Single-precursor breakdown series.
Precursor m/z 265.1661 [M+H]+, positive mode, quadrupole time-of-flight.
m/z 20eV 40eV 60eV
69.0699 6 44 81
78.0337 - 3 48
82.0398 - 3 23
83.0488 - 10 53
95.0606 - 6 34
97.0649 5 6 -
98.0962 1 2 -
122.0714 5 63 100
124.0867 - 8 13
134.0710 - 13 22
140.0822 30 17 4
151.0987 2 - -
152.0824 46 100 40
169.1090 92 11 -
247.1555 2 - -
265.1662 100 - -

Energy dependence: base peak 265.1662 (C13H21N4O2+) at low CE -> 122.0714 (C6H8N3+) at high CE.
FRAGMENTS: 169.1090 C7H13N4O+, 152.0824 C7H10N3O+, 140.0822 C6H10N3O+, 134.0710 C7H8N3+, 124.0867 C6H10N3+, 122.0714 C6H8N3+, 83.0488 C5H7O+, 82.0398 C3H4N3+
FORMULA: C13H20N4O2
SMILES: O=C(NCC1CCOC1c1ncn[nH]1)C1CCCC1
